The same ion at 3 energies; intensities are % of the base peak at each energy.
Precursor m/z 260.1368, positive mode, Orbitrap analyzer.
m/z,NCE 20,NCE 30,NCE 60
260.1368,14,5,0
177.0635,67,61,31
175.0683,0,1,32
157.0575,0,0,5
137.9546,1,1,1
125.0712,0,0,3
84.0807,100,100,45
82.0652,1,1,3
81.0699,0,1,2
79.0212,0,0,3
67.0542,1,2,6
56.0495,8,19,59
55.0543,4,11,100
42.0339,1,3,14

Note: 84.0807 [C5H10N+] is the top peak at low CE, replaced by 55.0543 [C4H7+] once the energy is high.
Q: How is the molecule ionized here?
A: [M+H]+
Q: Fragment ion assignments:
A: 177.0635 C7H8F3N2+, 84.0807 C5H10N+, 56.0495 C3H6N+, 55.0543 C4H7+, 42.0339 C2H4N+
Q: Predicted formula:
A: C12H16F3N3
Q: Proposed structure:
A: CN(c1ccnc(C(F)(F)F)c1)C1CCNCC1
